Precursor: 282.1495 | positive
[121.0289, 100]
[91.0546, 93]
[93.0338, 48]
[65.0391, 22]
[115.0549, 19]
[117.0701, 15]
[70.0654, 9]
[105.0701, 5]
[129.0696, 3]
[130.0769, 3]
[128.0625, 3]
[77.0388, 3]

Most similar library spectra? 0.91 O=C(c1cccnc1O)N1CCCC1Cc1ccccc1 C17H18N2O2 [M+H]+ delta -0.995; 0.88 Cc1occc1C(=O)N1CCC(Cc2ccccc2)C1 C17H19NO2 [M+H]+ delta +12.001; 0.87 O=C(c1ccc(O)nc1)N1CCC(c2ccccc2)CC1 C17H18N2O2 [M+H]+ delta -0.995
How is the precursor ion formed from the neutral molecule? [M+H]+
Formula: C18H19NO2
Which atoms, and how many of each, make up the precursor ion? C18H20NO2+
List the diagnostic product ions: 91.0546 = benzyl/tropylium, 77.0388 = phenyl, 70.0654 = pyrrolinium (proline/pyrrolidine immonium)
Identified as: 2-(2-benzylpyrrolidine-1-carbonyl)phenol
Deduced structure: O=C(c1ccccc1O)N1CCCC1Cc1ccccc1
Instrument: Bruker timsTOF Pro 2
Collision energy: 60 eV
CCS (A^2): 163.1
